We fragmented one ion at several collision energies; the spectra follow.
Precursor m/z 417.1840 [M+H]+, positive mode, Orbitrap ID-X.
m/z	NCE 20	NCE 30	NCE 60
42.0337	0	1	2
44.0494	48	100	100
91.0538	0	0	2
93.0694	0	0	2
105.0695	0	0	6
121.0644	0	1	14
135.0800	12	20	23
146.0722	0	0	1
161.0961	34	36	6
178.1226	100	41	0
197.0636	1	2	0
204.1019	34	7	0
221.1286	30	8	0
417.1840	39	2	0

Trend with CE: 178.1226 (C11H16NO+) dominant early, 44.0494 (C2H6N+) dominant late.
{"formula": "C22H28N2O4S", "smiles": "CCS(=O)(=O)c1ccc(C(C)NC(=O)N2CCCc3cc(OC)ccc3C2)cc1"}
